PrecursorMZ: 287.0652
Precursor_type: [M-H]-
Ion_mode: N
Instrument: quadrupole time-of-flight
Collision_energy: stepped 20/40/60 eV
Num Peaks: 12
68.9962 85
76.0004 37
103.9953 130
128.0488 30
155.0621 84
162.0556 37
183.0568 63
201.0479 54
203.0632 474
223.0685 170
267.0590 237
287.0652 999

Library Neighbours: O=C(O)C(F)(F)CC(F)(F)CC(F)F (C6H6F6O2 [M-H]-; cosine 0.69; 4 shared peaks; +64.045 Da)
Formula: C12H11F3N2O3
Fragments: 267.0590 C12H9F2N2O3-, 223.0685 C11H9F2N2O-, 203.0632 C11H8FN2O-, 103.9953 C3F2NO-, 68.9962 CF3-
Smiles: O=C(NCC(F)(F)F)c1ccc(N2CCOC2=O)cc1
